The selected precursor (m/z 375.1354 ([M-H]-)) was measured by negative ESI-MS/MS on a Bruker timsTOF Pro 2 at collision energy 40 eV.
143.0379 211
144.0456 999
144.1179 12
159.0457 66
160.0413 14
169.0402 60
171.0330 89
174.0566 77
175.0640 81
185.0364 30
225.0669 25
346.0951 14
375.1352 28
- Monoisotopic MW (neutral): 376.1423
- Deduce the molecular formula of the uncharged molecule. C22H20N2O4
- Connectivity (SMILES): CCOc1cccc2cc(C(C)NC(=O)c3c[nH]c(=O)c4ccccc34)oc12
